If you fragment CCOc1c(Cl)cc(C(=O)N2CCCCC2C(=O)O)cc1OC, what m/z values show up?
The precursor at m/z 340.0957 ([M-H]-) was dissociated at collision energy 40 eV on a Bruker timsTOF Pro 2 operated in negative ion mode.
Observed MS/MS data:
[141.9830, 9%]
[173.0482, 10%]
[189.0420, 6%]
[200.0716, 14%]
[202.0881, 10%]
[216.0667, 64%]
[217.0744, 100%]
[230.0825, 6%]
[232.0985, 12%]
[251.0348, 40%]
[266.0582, 13%]
[280.0728, 6%]
